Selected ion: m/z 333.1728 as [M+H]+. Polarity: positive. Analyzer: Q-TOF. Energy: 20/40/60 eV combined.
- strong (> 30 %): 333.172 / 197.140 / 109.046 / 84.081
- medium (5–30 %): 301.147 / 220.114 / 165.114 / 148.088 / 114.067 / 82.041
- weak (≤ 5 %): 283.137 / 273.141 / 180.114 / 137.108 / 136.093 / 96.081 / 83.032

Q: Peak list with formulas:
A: 114.067 C4H8N3O+, 109.046 C7H6F+, 84.081 C5H10N+
Q: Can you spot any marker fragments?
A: 109.046 = fluorobenzyl, 84.081 = tetrahydropyridinium (piperidine type)
Q: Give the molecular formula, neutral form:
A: C17H21FN4O2
Q: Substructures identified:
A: amide, methoxy, benzene ring, piperidine, aryl fluoride
Q: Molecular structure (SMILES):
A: c1(COC)n[nH]c(C2CCCCN2C(=O)Cc2ccccc2F)n1
